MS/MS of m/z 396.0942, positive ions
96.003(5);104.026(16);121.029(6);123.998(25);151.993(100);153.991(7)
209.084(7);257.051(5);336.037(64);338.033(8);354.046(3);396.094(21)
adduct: [M+H]+
formula: C18H21NO5S2
smiles: CC(C)S(=O)(=O)c1ccc(C(=O)N(C)c2ccc(S(C)(=O)=O)cc2)cc1
instrument: Bruker timsTOF Pro 2
collision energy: stepped 20/40/60 eV
ccs: 180.8
